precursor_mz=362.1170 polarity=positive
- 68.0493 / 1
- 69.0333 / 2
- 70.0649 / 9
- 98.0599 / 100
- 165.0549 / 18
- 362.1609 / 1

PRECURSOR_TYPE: [M+H]+. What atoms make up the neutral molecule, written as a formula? C17H19N3O4S. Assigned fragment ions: 165.0549 C9H9O3+, 98.0599 C5H8NO+, 70.0649 C4H8N+. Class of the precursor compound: Methoxybenzenes. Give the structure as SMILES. COc1ccc(C(=O)N(CN2CCCC2=O)c2nccs2)cc1OC. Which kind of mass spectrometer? Orbitrap ID-X. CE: NCE 30%.
